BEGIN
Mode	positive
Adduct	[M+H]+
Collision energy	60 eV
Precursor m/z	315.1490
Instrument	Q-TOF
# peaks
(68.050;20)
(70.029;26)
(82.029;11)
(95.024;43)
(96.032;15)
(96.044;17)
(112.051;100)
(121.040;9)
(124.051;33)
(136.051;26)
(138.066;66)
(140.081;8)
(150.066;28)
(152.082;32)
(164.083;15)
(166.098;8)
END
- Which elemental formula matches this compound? C13H22N4O3S
- SMILES: CCOc1ccnc(N2CCN(S(=O)(=O)CC)CC2C)n1
